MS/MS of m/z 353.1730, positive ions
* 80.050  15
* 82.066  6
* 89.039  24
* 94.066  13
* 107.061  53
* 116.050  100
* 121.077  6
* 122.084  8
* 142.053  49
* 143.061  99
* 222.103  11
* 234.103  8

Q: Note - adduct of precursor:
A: [M+H]+
Q: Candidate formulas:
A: C16H29ClO6 (+1.3 ppm), C18H20N6O2 (+2.7 ppm), C17H30ClFO2S (+5.2 ppm), C17H24N2O6 (+6.5 ppm), C15H26F2N2O3S (+7.1 ppm); 56 CHNOPSFCl formulas within 10 ppm
Q: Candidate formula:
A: C18H20N6O2
Q: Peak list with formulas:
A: 143.061 C9H7N2+, 142.053 C9H6N2+, 107.061 C6H7N2+
Q: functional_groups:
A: amide; methoxy; pyridine; pyrrolidine
Q: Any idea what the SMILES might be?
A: Cn1cc(C2CN(C(=O)c3cc(-n4cccc4)ccn3)CC2OC)nn1
Q: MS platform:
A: Bruker timsTOF Pro 2
Q: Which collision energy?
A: 60 eV
Q: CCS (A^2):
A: 185.2
